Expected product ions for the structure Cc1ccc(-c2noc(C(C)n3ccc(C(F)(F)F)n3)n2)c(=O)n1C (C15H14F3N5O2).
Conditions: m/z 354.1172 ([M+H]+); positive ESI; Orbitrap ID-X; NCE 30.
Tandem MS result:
Abundant:
190.0972 163.0474
Less abundant:
164.0816
Low abundance:
163.0864 143.0412
